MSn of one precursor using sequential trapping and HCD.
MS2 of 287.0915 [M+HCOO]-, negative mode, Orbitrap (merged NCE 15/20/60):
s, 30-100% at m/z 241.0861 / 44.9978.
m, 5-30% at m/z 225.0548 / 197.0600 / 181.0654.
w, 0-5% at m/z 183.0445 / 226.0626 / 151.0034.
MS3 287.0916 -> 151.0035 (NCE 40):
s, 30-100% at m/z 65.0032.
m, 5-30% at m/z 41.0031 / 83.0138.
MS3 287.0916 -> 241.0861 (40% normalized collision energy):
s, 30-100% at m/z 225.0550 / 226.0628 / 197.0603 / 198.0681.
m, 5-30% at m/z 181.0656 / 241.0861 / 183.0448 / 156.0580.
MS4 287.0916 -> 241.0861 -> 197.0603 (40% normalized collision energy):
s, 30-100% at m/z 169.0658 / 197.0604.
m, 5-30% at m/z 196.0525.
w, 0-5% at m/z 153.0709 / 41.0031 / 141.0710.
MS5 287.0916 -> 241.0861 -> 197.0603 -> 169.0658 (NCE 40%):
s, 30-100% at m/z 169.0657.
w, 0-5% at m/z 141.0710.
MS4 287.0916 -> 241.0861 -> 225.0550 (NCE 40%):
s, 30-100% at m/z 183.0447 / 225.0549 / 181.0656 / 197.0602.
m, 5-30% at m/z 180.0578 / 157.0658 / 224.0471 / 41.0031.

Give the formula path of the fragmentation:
C16H15O5- -(CH2O2)-> C15H13O3- -(C2H4O)-> C13H9O2- -(CO)-> C12H9O-
C16H15O5- -(CH2O2)-> C15H13O3- -(CH4)-> C14H9O3-
Which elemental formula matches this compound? C15H14O3. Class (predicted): Phenylpropanoids and polyketides > Stilbenes. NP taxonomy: Shikimates and Phenylpropanoids > Stilbenoids > Monomeric stilbenes. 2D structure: c1c(O)cc(OC)cc1C=Cc1cccc(O)c1. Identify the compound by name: Thunalbene.
